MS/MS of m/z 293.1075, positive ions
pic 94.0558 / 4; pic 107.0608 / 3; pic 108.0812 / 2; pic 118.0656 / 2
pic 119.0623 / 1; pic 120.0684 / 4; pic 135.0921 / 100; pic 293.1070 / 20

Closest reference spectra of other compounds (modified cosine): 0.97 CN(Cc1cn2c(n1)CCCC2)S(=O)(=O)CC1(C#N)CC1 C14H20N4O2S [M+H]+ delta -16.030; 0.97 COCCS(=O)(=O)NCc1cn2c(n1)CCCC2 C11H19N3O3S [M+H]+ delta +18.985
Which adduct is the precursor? [M+H]+
Identify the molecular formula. C13H16N4O2S
Note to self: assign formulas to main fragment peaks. 135.0921 C8H11N2+, 120.0684 C7H8N2+
Sum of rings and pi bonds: 8
Structure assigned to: N-({5H,6H,7H,8H-imidazo[1,2-a]pyridin-2-yl}methyl)pyridine-3-sulfonamide
Connectivity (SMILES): c1ccncc1S(=O)(=O)NCc1cn2c(n1)CCCC2
Which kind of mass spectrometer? Bruker timsTOF Pro 2
Collision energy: 20/40/60 eV combined
CCS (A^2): 168.7
